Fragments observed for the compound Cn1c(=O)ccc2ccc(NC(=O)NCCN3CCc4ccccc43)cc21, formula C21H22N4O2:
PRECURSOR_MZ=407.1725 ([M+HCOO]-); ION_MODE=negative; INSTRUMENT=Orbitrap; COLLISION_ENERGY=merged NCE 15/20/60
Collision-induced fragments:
173.0714 (999, C10H9N2O-), 361.1665 (632, C21H21N4O2-), 158.0482 (138, C9H6N2O-)
